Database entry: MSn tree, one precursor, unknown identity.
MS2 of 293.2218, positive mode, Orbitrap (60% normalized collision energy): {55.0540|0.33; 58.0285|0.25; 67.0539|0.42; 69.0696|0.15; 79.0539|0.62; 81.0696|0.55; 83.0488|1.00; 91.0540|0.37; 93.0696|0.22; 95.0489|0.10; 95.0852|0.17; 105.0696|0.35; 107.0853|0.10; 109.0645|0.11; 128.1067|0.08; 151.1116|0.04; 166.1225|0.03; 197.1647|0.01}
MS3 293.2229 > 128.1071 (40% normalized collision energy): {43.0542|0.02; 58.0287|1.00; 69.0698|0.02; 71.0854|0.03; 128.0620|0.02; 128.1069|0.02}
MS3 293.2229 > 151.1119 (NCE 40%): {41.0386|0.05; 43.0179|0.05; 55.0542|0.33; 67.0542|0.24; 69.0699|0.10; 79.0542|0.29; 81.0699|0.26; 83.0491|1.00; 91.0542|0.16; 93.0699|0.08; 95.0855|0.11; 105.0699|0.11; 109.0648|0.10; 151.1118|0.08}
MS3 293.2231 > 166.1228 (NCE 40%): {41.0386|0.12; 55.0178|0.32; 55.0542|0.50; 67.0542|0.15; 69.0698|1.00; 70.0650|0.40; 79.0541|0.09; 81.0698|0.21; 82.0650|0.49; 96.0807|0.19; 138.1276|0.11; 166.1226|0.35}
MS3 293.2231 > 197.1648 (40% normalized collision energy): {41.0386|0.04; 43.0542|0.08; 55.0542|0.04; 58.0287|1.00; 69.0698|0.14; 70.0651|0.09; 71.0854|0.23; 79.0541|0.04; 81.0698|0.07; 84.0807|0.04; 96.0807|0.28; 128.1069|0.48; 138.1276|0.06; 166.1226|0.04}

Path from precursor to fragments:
C17H29N2O2+ -(C10H15NO)-> C7H14NO+
C17H29N2O2+ -(C7H14N2O)-> C10H15O+
C17H29N2O2+ -(C7H13NO)-> C10H16NO+
C17H29N2O2+ -(C6H8O)-> C11H21N2O+
Q: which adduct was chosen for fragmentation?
[M+H]+
What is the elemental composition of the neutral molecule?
C17H28N2O2
Putative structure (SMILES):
CNC(=O)C1CCCC1NC1C2CCOC2C12CCCC2
